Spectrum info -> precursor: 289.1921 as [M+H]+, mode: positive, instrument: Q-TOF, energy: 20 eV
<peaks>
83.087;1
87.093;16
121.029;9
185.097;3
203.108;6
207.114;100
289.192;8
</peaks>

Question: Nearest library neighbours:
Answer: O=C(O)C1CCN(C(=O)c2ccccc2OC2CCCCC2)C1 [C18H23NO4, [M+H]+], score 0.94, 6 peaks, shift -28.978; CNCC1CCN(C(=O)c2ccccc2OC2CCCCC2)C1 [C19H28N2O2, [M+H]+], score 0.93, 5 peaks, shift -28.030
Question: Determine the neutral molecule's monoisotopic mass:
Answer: 288.1838
Question: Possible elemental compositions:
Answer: C14H25FN2O3 (-0.3 ppm), C16H29ClO2 (-2.7 ppm), C17H24N2O2 (+3.6 ppm), C12H25ClN6 (+6.6 ppm); 12 CHNOPSFCl formulas within 10 ppm
Question: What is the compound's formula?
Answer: C17H24N2O2
Question: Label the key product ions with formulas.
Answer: 207.114 C11H15N2O2+, 203.108 C13H15O2+, 185.097 C13H13O+, 121.029 C7H5O2+, 87.093 C4H11N2+
Question: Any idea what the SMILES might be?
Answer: NC1CCN(C(=O)c2ccccc2OC2CCCCC2)C1
Question: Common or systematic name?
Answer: (3R)-1-[2-(cyclohexyloxy)benzoyl]pyrrolidin-3-amine
